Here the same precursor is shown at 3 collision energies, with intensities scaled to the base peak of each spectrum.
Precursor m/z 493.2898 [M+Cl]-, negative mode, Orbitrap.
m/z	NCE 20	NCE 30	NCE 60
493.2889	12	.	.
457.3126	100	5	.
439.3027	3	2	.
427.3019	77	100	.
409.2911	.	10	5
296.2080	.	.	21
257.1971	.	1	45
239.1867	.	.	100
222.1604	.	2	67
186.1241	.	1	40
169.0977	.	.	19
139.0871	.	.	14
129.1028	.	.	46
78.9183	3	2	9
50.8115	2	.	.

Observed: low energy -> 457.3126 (C21H41N6O5-) base peak; high energy -> 239.1867 (C12H23N4O-) base peak.
Formula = C21H42N6O5
Smiles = CC(C)CC(N)C(=O)NC(CO)C(=O)NC(CCCCN)C(=O)NC(CC(C)C)C(N)=O
Name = LSKL, Inhibitor of Thrombospondin (TSP-1)
